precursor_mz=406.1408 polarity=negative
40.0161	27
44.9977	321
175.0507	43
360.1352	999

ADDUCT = [M+HCOO]-
FORMULA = C21H19N3O3
SMILES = CNC(=O)c1cccc(NC(=O)c2nc(-c3ccccc3)oc2C2CC2)c1
INSTRUMENT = Orbitrap ID-X
COLLISION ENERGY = NCE 20
